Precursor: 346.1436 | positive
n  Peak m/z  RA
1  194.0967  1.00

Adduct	[M+H]+
Formula	C22H19NO3
Smiles	c1cccc(C(=Nc2ccc(C)cc2)Oc2ccccc2C(=O)OC)c1
Name	methyl 2-[[(4-methylphenyl)imino](phenyl)methoxy]benzoate
Instrument	Orbitrap ID-X
Collision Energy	NCE 20%
